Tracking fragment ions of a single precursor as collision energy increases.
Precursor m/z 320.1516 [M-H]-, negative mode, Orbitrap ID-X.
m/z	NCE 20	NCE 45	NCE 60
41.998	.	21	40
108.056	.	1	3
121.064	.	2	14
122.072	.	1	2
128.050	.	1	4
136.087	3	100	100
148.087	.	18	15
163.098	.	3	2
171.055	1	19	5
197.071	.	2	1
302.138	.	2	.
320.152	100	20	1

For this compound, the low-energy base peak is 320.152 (C18H18N5O-) and the high-energy base peak is 136.087 (C7H10N3-).
FORMULA	C18H19N5O
SMILES	Cc1nc(C2CCN(C(=O)c3ccc4ncccc4c3)CC2)n[nH]1
NAME	6-[4-(5-METHYL-4H-1,2,4-TRIAZOL-3-YL)PIPERIDINE-1-CARBONYL]QUINOLINE
